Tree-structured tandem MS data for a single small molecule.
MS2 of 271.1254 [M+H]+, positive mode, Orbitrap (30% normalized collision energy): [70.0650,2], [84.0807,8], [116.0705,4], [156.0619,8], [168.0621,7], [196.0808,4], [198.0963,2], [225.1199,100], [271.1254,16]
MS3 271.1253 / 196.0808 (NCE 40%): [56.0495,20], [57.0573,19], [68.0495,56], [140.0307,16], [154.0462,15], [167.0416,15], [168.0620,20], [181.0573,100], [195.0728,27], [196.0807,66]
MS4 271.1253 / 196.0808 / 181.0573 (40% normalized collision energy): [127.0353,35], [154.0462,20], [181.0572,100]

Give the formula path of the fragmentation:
C13H17F2N2O2+, minus C3H7O2 gives C10H10F2N2+, minus CH3 gives C9H7F2N2+
formula	C13H16F2N2O2
name	2-[4-(2,5-difluorophenyl)piperazin-1-yl]propanoic acid
smiles	CC(C(=O)O)N1CCN(c2cc(F)ccc2F)CC1
